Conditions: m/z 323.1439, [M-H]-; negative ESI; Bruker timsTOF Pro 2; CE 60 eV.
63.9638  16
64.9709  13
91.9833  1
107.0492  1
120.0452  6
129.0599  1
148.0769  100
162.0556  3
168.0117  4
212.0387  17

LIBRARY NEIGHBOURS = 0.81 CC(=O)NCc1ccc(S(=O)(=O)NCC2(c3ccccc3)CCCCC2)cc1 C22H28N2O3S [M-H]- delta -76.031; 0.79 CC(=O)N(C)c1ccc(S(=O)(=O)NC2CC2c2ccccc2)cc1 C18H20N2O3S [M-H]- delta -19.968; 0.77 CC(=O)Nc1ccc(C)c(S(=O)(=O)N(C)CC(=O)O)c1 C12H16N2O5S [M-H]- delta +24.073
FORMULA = C16H24N2O3S
FRAGMENTS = 212.0387 C9H10NO3S-, 168.0117 C7H6NO2S-, 148.0769 C9H10NO-, 64.9709 HO2S-, 63.9638 O2S-
GROUPS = amide, sulfonamide, benzene ring
SMILES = CC(=O)NCc1ccc(S(=O)(=O)NCC2CCCCC2)cc1
